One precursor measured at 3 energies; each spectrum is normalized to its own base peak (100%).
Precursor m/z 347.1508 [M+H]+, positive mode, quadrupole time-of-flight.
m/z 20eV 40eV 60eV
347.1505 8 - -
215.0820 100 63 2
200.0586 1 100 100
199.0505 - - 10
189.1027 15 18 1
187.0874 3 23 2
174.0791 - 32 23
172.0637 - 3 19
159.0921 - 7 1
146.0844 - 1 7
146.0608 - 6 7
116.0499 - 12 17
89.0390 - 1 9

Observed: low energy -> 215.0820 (C12H11N2O2+) base peak; high energy -> 200.0586 (C11H8N2O2+) base peak.
Molecular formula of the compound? C20H18N4O2. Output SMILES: COc1ccccc1-c1nn(C)cc1C(=O)NCc1cccc(C#N)c1.
